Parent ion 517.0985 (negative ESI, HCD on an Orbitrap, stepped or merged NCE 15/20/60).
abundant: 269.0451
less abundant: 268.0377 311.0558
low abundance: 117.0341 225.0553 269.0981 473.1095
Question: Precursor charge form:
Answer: [M-H]-
Question: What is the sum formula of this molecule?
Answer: C24H22O13
Question: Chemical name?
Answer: 6''-Malonylcosmosiin
Question: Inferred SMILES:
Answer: O=C(O)CC(=O)OCC1OC(Oc2cc(O)c3c(=O)cc(-c4ccc(O)cc4)oc3c2)C(O)C(O)C1O
Question: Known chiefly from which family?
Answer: Asteraceae
